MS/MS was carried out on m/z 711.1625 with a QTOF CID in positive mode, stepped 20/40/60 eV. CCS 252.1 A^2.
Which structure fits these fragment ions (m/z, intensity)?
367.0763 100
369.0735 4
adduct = [2M+Na]+
formula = C14H20N2O4S2
precursor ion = C28H40N4NaO8S4+
